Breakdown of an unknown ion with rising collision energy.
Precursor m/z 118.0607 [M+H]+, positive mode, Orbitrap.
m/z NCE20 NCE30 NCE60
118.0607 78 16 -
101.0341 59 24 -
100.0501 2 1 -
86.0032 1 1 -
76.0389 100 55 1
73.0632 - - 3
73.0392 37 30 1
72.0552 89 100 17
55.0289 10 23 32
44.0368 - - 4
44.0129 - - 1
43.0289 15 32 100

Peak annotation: 101.0341 C3H5N2O2+; 73.0392 C2H5N2O+; 72.0552 C2H6N3+; 55.0289 C2H3N2+; 43.0289 CH3N2+
Molecular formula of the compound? C3H7N3O2
SMILES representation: NC(N)=NCC(=O)O
Name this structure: glycocyamine
